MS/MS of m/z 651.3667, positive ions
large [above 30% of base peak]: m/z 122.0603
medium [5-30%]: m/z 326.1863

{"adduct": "[2M+H]+", "formula": "C19H23N3O2", "fragments": "326.1863 C19H24N3O2+; 122.0603 C7H8NO+", "groups": "amide; lactam; benzene ring", "smiles": "CCc1[nH]ccc1C(=O)NCC1CC(=O)N(C)C1c1ccccc1", "instrument": "Bruker timsTOF Pro 2", "collision_energy": "40 eV", "ccs": "260.8"}
